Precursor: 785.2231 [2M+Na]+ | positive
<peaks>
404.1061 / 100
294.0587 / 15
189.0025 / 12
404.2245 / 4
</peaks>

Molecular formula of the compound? C17H20FN3O4S. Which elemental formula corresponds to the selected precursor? C34H40F2N6NaO8S2+. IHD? 9. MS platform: Bruker timsTOF Pro 2. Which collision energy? 60 eV. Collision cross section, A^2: 277.1.
